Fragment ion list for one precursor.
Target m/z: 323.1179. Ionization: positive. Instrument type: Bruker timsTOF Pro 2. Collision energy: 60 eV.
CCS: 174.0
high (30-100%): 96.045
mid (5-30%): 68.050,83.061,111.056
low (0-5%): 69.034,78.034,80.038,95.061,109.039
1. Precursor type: [M+H]+
2. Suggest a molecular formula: C14H18N4O3S
3. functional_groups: sulfonamide, pyridine, pyrrolidine, pyrazole
4. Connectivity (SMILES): Cc1cnn(C)c1S(=O)(=O)N1CCC(Oc2ccncc2)C1
